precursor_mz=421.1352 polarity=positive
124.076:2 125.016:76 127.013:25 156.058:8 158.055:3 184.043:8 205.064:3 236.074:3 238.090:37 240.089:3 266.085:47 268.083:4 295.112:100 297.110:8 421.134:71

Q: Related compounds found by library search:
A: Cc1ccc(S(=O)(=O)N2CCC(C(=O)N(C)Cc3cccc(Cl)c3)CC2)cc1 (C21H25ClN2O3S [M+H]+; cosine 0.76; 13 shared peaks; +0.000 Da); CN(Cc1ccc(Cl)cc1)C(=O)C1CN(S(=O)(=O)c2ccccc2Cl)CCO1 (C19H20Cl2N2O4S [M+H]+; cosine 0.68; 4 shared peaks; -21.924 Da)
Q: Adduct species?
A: [M+H]+
Q: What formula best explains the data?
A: C21H25ClN2O3S
Q: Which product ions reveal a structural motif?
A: 125.016 = chlorobenzyl
Q: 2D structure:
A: Cc1ccc(S(=O)(=O)N2CCC(C(=O)N(C)Cc3ccc(Cl)cc3)CC2)cc1
Q: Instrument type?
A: Bruker timsTOF Pro 2
Q: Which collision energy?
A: 20 eV
Q: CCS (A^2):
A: 195.7
